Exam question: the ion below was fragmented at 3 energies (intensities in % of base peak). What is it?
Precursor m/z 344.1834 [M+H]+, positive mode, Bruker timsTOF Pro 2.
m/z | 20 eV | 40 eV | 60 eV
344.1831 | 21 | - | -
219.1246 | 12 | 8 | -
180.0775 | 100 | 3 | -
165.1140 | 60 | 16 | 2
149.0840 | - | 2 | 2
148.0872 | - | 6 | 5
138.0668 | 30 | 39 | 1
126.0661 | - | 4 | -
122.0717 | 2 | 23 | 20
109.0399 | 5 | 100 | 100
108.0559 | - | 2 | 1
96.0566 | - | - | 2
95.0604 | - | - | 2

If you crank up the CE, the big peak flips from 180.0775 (C8H10N3O2+) to 109.0399 (C5H5N2O+).
Peak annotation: 219.1246 C11H15N4O+; 180.0775 C8H10N3O2+; 165.1140 C8H13N4+; 138.0668 C6H8N3O+; 122.0717 C6H8N3+; 109.0399 C5H5N2O+
What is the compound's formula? C16H21N7O2
Molecular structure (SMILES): Cc1cc(C(=O)NCCC(=O)N2CCN(c3ncccn3)CC2)[nH]n1
